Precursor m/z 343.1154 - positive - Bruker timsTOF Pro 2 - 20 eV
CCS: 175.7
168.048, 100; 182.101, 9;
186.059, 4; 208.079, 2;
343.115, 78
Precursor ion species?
[M+H]+
Monoisotopic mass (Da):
342.1072
Which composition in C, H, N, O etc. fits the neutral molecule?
C15H22N2O3S2
Interpreted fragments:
186.059 C8H12NO2S+; 168.048 C8H10NOS+
Substructure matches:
amide; sulfone; thiazole
Deduced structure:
C=CCN(C(=O)c1csc(C(C)(C)C)n1)C1CCS(=O)(=O)C1
